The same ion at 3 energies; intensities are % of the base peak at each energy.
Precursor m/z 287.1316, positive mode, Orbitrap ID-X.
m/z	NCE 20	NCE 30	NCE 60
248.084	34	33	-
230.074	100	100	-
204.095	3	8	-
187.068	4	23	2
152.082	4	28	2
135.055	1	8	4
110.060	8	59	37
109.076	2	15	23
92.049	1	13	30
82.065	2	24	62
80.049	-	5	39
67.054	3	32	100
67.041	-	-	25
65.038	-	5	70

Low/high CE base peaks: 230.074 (C9H10F2N3O2+) / 67.054 (C5H7+).
{"adduct": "[M+H]+", "fragments": "230.074 C9H10F2N3O2+, 187.068 C8H9F2N2O+, 152.082 C7H10N3O+, 110.060 C6H8NO+, 109.076 C6H9N2+, 92.049 C6H6N+, 82.065 C5H8N+, 80.049 C5H6N+", "formula": "C12H16F2N4O2", "smiles": "C1CC(c2noc(C(F)F)n2)CCN1C(=O)NC1CC1"}
